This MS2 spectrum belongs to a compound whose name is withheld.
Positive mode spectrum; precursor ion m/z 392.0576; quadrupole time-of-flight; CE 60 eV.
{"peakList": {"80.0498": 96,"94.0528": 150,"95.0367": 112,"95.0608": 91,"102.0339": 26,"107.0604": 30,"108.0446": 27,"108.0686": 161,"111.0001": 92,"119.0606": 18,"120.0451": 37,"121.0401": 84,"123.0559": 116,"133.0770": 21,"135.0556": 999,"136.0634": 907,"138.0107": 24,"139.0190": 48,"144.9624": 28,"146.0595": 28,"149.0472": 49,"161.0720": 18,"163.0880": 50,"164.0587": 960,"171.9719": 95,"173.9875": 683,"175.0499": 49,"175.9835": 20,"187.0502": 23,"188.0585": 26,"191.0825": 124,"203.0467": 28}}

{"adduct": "[M+H]+", "formula": "C18H15Cl2N3O3", "smiles": "O=C1COc2cc(NC3CCN(c4ccc(Cl)cc4Cl)C3=O)ccc2N1"}
